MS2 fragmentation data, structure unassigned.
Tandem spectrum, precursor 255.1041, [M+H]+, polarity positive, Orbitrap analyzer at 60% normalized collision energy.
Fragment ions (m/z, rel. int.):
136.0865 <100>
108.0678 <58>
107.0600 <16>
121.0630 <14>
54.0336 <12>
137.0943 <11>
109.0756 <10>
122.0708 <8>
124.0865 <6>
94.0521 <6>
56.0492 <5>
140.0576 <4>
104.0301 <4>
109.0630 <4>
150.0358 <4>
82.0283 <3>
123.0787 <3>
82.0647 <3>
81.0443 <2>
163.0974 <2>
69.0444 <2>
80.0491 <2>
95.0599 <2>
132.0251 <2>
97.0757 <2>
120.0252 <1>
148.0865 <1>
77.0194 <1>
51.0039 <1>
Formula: C11H12F2N4O
Smiles: CCc1cc(NCc2cc(C(F)F)on2)ncn1
